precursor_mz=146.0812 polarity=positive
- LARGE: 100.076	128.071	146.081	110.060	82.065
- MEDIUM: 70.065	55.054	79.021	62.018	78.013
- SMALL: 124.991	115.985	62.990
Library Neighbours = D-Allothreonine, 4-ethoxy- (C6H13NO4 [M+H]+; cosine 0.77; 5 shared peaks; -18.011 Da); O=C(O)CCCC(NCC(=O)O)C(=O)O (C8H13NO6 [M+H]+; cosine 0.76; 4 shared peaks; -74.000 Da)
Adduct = [M+H]+
Neutral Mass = 145.0739
Formula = C6H11NO3
Precursor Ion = C6H12NO3+
Fragments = 128.071 C6H10NO2+; 110.060 C6H8NO+; 100.076 C5H10NO+; 82.065 C5H8N+; 70.065 C4H8N+; 55.054 C4H7+
Instrument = Orbitrap ID-X
Collision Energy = NCE 15
